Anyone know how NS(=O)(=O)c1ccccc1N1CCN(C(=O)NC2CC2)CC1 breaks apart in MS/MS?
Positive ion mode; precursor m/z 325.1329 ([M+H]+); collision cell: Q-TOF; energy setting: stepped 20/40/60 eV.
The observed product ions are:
109.011 12
117.058 9
118.065 5
124.022 9
132.080 6
136.022 22
148.022 13
149.029 8
150.038 16
159.092 6
162.038 11
178.033 17
189.049 8
190.055 11
207.059 8
225.069 100
227.068 7
242.096 21
268.075 11
325.133 8
Ion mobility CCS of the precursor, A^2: 170.6
